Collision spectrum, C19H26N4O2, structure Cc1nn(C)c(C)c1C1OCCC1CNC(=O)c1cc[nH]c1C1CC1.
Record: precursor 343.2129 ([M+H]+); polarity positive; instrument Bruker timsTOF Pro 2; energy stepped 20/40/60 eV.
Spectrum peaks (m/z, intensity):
79.054: 14
106.065: 65
134.060: 78
151.123: 19
165.138: 12
166.050: 13
181.134: 100
193.134: 64
199.098: 37
213.113: 29
214.122: 11
267.159: 55
Ion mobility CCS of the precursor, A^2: 177.3
